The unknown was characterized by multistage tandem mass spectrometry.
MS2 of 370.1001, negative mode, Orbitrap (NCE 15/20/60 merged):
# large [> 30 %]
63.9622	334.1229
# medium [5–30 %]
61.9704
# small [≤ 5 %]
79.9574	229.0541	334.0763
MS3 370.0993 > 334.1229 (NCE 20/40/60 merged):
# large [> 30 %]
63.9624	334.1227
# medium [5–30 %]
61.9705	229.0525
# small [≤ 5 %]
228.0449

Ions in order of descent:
C16H21ClN3O3S- -(ClH)-> C16H20N3O3S-
Precursor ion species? [M+Cl]-
What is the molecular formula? C16H21N3O3S
Translate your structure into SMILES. Cc1cccc(CS(=O)(=O)Nc2cnn(C3CCOCC3)c2)c1
